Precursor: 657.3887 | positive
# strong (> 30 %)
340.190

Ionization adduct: [2M+Na]+. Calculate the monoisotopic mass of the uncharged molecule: 317.1991. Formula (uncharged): C19H27NO3. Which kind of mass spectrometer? Bruker timsTOF Pro 2. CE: 60 eV. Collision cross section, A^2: 253.3.
